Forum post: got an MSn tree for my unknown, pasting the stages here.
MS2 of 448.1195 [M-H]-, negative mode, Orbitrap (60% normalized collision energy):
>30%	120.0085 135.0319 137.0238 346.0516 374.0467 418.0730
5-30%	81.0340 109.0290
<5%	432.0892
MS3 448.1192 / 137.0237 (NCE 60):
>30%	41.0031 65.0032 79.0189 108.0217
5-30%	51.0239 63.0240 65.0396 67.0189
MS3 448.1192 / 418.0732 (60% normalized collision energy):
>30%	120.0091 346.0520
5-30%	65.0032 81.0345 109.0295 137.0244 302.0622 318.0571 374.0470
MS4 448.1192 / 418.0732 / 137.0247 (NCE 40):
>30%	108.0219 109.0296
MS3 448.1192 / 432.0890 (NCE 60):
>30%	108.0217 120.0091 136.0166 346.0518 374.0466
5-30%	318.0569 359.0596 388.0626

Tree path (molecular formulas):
C25H19FNO6-, minus C2H6 gives C23H13FNO6-
C25H19FNO6-, minus CH4 gives C24H15FNO6-
Formula	C25H20FNO6
Smiles	COc1cc(C(=O)Nc2ccc3oc(-c4ccccc4F)cc(=O)c3c2)cc(OC)c1OC
